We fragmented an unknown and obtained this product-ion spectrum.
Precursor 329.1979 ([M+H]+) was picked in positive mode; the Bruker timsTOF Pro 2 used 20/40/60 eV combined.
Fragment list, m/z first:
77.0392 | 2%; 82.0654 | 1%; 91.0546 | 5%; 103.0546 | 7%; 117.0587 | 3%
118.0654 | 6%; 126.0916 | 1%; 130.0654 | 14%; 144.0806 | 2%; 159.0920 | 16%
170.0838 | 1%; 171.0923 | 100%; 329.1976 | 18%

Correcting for [M+H]+, the parent compound comes out at 329.1979 - 1.0073 = 328.1906 Da.
Of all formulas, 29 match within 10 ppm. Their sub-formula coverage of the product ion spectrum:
C9H26FN8O2P +1.8 ppm, 78%
C18H24N4O2 +2.1 ppm, 98%
C11H21FN10O +6.8 ppm, 37%
C13H22F2N8 -8.9 ppm, 34%
We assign C18H24N4O2, which fits the MS/MS peaks best (+2.1 ppm; RDBE = 9).
Interpretation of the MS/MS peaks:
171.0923 C11H11N2+, loss of C7H14N2O2
159.0920 C10H11N2+, loss of C8H14N2O2
Substructure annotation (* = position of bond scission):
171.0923 *Cc1cnc(C)n1-c1ccccc1
159.0920 *c1cnc(C)n1-c1ccccc1
Final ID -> Cc1ncc(CNCC2(C(N)=O)CCOCC2)n1-c1ccccc1 | C18H24N4O2
Positional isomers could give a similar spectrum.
